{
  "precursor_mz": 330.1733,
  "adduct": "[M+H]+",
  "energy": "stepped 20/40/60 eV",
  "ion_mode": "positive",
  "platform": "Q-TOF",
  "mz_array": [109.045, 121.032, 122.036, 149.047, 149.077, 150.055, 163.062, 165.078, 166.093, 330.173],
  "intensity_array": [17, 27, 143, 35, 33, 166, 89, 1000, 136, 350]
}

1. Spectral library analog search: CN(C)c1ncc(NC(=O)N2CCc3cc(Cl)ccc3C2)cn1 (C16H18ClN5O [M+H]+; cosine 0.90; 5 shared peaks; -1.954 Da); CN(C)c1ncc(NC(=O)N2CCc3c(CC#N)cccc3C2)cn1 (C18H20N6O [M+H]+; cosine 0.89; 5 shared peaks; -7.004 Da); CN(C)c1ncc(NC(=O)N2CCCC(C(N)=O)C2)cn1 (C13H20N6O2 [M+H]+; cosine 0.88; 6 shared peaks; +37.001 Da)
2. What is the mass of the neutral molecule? 329.1652
3. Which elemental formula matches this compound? C17H20FN5O
4. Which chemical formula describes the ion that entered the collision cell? C17H21FN5O+
5. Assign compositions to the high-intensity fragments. 166.093 C9H11FN2+; 165.078 C7H9N4O+; 163.062 C7H7N4O+; 150.055 C6H6N4O+; 122.036 C5H4N3O+
6. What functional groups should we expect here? urea; benzene ring; pyrrolidine; pyrimidine; aryl fluoride
7. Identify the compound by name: N-[2-(dimethylamino)pyrimidin-5-yl]-2-(3-fluorophenyl)pyrrolidine-1-carboxamide
8. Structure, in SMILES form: CN(C)c1ncc(NC(=O)N2CCCC2c2cccc(F)c2)cn1
